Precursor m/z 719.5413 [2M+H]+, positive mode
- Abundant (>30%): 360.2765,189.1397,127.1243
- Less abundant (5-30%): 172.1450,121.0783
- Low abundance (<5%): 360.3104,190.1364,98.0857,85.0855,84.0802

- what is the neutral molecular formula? C20H33N5O
- Label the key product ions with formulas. 360.2765 C20H34N5O+; 190.1364 C11H16N3+; 189.1397 C12H17N2+; 172.1450 C8H18N3O+; 127.1243 C7H15N2+; 121.0783 C7H9N2+; 98.0857 C5H10N2+; 84.0802 C5H10N+
- Predicted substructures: amide, tertiary amine, piperazine, pyrazole
- Structure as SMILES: CC(C(=O)NC1CCCc2cn(C3CCCC3)nc21)N1CCN(C)CC1
- Name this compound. N-(2-cyclopentyl-4,5,6,7-tetrahydro-2H-indazol-7-yl)-2-(4-methylpiperazin-1-yl)propanamide
- Instrument: Bruker timsTOF Pro 2
- Energy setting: 60 eV
- Collision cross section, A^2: 272.5
